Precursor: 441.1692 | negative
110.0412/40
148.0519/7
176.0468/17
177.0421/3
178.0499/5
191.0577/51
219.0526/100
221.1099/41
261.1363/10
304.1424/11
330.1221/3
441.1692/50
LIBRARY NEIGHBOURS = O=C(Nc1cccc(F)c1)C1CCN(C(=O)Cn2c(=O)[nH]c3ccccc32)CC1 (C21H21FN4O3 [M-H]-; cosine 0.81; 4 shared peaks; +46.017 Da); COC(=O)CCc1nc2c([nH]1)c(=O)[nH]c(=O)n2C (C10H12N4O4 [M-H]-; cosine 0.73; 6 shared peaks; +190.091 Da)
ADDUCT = [M-H]-
FORMULA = C21H23FN6O4
PRECURSOR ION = C21H22FN6O4-
SMILES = Cn1c(=O)[nH]c(=O)c2[nH]c(CCC(=O)N3CCC(C(=O)Nc4cccc(F)c4)CC3)nc21
INSTRUMENT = Orbitrap ID-X
COLLISION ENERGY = stepped or merged NCE 20/45/60
